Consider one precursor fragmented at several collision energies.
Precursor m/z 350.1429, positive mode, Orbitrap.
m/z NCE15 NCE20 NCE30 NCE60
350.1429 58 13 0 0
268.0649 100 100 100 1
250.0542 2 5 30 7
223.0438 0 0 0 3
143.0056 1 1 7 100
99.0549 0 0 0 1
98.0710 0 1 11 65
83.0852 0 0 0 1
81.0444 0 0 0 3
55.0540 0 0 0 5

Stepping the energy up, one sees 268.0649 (C12H12ClFN3O+) lose its lead to 143.0056 (C7H5ClF+).
Adduct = [M+H]+
Fragments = 268.0649 C12H12ClFN3O+, 250.0542 C12H10ClFN3+, 143.0056 C7H5ClF+, 98.0710 C4H8N3+
Formula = C18H21ClFN3O
Smiles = Cc1cc(NC(=O)Cc2ccc(F)c(Cl)c2)n(C2CCCCC2)n1
